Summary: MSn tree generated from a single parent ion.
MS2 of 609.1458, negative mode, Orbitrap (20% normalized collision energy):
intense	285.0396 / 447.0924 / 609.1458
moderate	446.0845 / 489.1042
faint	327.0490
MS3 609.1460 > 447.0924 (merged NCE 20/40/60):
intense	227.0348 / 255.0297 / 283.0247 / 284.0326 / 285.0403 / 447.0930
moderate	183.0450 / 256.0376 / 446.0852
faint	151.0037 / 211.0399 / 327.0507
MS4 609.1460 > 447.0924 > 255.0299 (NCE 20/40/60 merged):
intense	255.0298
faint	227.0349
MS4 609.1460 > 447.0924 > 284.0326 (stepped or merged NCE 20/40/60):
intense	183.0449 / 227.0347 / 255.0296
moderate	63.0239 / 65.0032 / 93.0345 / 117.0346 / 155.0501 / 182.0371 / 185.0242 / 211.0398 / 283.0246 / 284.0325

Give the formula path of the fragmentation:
C27H29O16- -(C6H10O5)-> C21H19O11- -(C7H12O6)-> C14H7O5-
C27H29O16- -(C6H10O5)-> C21H19O11- -(C6H11O5)-> C15H8O6-
{"adduct": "[M-H]-", "formula": "C27H30O16", "class": "Phenylpropanoids and polyketides > Flavonoids", "np_class": "Shikimates and Phenylpropanoids > Flavonoids", "smiles": "O=c1c(OC2OC(CO)C(O)C(O)C2O)c(-c2ccc(O)cc2)oc2cc(OC3OC(CO)C(O)C(O)C3O)cc(O)c12", "name": "Kaempferol 3,7-diglucoside", "reported_from": "Vicia faba, Trigonella foenum-graecum, Wisteria floribunda and 11 more"}
